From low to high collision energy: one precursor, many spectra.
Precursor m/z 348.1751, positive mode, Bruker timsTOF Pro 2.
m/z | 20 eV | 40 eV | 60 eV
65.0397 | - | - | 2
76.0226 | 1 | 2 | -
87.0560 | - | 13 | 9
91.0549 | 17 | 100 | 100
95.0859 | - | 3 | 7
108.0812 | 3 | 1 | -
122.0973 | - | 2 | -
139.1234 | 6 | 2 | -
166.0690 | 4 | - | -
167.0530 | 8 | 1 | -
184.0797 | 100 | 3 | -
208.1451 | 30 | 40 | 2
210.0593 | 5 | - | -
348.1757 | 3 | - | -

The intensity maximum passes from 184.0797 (C9H14NOS+) at low energy to 91.0549 (C7H7+) at high energy.
Ion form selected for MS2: [M+H]+
What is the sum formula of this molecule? C18H25N3O2S
What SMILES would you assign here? N#CC1CCC(CNC(=O)NCCS(=O)Cc2ccccc2)CC1
